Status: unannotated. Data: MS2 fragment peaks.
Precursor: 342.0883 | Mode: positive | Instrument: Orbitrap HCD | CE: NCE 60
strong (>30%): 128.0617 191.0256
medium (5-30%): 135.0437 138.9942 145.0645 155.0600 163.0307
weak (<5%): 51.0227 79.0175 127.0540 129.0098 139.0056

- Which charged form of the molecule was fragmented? [M+H]+
- Anyone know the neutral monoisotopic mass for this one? 341.0819
- Deduce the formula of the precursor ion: C19H17ClNO3+
- Fragment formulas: 191.0256 C11H8ClO+; 163.0307 C10H8Cl+; 145.0645 C10H9O+; 135.0437 C8H7O2+; 128.0617 C10H8+; 127.0540 C10H7+
- m/z 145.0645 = C10H9O+
- Fragment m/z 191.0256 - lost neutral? C8H9NO2
- Any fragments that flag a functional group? 135.0437 = methylenedioxybenzyl or methoxybenzoyl
- Provide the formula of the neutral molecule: C19H16ClNO3
- Sum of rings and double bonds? 12
- Substructures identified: secondary amine; benzene ring; furan; aryl chloride
- Structure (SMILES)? Clc1cccc(-c2ccc(CNCc3ccc4c(c3)OCO4)o2)c1
